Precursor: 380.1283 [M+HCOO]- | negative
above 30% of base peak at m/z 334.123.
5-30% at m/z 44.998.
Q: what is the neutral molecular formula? C16H21N3O3S. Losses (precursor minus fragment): CH2O2 (formic acid from the adduct) to 334.123. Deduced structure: Cc1noc(C)c1C(=O)NCC(c1ccoc1)N1CCSCC1. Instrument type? Orbitrap ID-X. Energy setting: 15% (normalized).
